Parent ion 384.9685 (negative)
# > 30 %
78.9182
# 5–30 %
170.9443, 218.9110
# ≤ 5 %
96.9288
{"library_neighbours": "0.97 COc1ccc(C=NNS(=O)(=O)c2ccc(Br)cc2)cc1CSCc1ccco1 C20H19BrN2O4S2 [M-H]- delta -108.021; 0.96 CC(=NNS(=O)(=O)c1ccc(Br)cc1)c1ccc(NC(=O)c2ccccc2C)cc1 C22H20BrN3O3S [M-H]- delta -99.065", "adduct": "[M-H]-", "formula": "C14H15BrN2O2S2", "precursor_ion": "C14H14BrN2O2S2-", "name": "4-bromo-N'-[2-methyl-1-(2-thienyl)propylidene]benzenesulfonohydrazide", "smiles": "c1ccc(C(=NNS(=O)(=O)c2ccc(Br)cc2)C(C)C)s1", "instrument": "Orbitrap ID-X", "collision_energy": "NCE 60"}
